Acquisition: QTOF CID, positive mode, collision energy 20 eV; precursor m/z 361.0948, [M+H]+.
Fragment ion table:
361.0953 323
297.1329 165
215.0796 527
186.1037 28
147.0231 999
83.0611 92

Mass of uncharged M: 360.0868. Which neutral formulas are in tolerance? C14H15F3N4O2S (+2.1 ppm), C11H22ClN2O7P (+6.1 ppm), C13H13N8O3P (+7.5 ppm), C13H14F6N2O3 (-9.3 ppm); 127 CHNOPSFCl formulas within 10 ppm. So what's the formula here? C14H15F3N4O2S. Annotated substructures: aniline nitrogen; sulfonamide; benzene ring; imidazole; trifluoromethyl. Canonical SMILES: Cn1cnc(S(=O)(=O)N2CCN(CC(F)(F)F)c3ccccc32)c1.
